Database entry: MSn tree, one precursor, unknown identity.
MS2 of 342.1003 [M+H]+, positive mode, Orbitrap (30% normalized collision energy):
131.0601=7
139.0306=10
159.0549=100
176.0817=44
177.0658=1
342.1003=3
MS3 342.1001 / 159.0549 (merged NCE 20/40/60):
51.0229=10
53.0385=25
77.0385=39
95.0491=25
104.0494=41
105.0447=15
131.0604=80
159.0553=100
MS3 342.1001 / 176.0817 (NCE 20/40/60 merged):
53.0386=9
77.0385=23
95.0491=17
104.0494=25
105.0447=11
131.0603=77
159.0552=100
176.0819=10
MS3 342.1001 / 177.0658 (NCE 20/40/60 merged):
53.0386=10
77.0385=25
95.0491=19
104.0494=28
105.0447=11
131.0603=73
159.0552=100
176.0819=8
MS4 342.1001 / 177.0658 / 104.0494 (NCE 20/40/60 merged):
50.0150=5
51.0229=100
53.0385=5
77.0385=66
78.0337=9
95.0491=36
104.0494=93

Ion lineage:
C18H17ClN3O2+, minus C9H10ClNO gives C9H7N2O+
C18H17ClN3O2+, minus C9H7ClO gives C9H10N3O+
- Top-ranked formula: C18H16ClN3O2
- Translate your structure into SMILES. O=C(CCc1cccc(Cl)c1)NCc1nccnc1-c1ccco1
